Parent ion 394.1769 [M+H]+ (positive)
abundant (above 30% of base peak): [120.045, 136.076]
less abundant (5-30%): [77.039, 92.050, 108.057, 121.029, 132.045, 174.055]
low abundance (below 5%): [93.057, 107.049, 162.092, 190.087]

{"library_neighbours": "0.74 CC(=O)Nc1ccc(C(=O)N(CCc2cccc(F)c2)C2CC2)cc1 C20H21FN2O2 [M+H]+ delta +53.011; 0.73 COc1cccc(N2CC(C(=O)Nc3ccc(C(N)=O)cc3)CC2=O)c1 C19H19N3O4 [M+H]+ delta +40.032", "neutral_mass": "393.1689", "candidate_formulas": "C10H26F2N7O5P (-1.2 ppm), C22H23N3O4 (+2.0 ppm), C16H31ClF3NO2S (-5.1 ppm); 100 CHNOPSFCl formulas within 10 ppm", "formula": "C22H23N3O4", "fragments": "174.055 C10H8NO2+, 136.076 C8H10NO+, 120.045 C7H6NO+", "diagnostic_ions": "77.039 = phenyl", "smiles": "c1(NC(=O)C2CC(=O)N(c3cccc(OC)c3)C2)ccc(C(=O)NC2CC2)cc1", "name": "N-[4-(cyclopropylcarbamoyl)phenyl]-1-(3-methoxyphenyl)-5-oxopyrrolidine-3-carboxamide", "instrument": "Bruker timsTOF Pro 2", "collision_energy": "60 eV", "ccs": "199.9"}
